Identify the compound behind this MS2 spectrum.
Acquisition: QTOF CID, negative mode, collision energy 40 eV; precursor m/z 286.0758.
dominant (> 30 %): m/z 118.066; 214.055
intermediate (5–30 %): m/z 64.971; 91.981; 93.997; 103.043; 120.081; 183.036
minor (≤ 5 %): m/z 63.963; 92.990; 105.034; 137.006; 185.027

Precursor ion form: [M-H]-
Molecular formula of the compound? C12H17NO5S
Enter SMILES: COCc1ccc(S(=O)(=O)N(C)CCC(=O)O)cc1
